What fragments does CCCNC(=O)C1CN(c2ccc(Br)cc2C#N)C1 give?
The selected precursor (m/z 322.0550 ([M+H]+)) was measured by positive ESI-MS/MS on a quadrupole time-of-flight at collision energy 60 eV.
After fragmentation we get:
* mz = 72.045 | I = 17 | ann = C3H6NO+
* mz = 76.032 | I = 7
* mz = 100.019 | I = 9 | ann = C7H2N+
* mz = 102.035 | I = 7 | ann = C7H4N+
* mz = 103.042 | I = 40 | ann = C7H5N+
* mz = 114.092 | I = 15 | ann = C6H12NO+
* mz = 128.038 | I = 10 | ann = C8H4N2+
* mz = 128.050 | I = 6 | ann = C9H6N+
* mz = 129.045 | I = 21 | ann = C8H5N2+
* mz = 129.058 | I = 18 | ann = C9H7N+
* mz = 130.055 | I = 56
* mz = 143.061 | I = 6 | ann = C9H7N2+
* mz = 154.949 | I = 15 | ann = C6H4Br+
* mz = 155.061 | I = 100 | ann = C10H7N2+
* mz = 157.075 | I = 10 | ann = C10H9N2+
* mz = 179.945 | I = 14 | ann = C7H3BrN+
* mz = 181.960 | I = 25 | ann = C7H5BrN+
* mz = 206.956 | I = 25 | ann = C8H4BrN2+
* mz = 207.952 | I = 8
* mz = 208.971 | I = 17 | ann = C8H6BrN2+
CCS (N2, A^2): 170.7
